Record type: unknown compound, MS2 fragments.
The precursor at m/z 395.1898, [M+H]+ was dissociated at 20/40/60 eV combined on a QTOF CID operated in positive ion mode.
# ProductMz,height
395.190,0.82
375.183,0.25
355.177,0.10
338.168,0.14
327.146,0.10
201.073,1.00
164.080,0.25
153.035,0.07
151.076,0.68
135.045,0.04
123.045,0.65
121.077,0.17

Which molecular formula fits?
C19H24F2N4O3
Name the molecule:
1-{[4-(difluoromethoxy)-3-ethoxyphenyl]methyl}-1-methyl-3-(4,5,6,7-tetrahydro-1H-indazol-5-yl)urea
Please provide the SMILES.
CCOc1cc(CN(C)C(=O)NC2CCc3[nH]ncc3C2)ccc1OC(F)F
